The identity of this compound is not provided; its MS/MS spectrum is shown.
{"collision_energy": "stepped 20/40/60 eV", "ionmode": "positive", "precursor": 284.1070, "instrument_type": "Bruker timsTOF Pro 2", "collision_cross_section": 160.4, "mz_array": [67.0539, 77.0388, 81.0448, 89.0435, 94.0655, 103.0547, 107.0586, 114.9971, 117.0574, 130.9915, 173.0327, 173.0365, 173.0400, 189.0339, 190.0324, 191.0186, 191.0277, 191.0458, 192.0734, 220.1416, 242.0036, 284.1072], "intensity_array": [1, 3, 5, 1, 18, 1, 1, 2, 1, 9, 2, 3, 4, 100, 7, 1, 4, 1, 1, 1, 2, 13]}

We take [M+H-H2O]+, so the intact neutral weighs 284.1070 + 17.0033 = 301.1103 Da.
Note: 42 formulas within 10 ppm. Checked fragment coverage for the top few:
C12H19N3O4S +2.2 ppm, 94%
C8H18F2N5O3P -4.1 ppm, 93%
C7H20ClN7O2S +5.0 ppm, 92%
Parsimony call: C12H19N3O4S (+2.2 ppm, RDBE 5) beats C8H18F2N5O3P, which covers the fragments equally but needs more heteroatom kinds.
Fragment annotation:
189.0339 C6H9N2O3S+, loss of C6H9N
130.9915 C3H3N2O2S+, loss of C9H15NO
94.0655 C6H8N+, loss of C6H10N2O3S
81.0448 C4H5N2+, loss of C8H13NO3S
Putative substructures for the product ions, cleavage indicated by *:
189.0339 *S(=O)(=O)c1cnn(CCOC)c1
130.9915 *n1cc(S(*)(=O)=O)cn1
94.0655 *C1CN(*)CC12CC2
81.0448 *Cn1cc(*)cn1
Record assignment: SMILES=COCCn1cc(S(=O)(=O)N2CC(O)C3(CC3)C2)cn1; formula=C12H19N3O4S
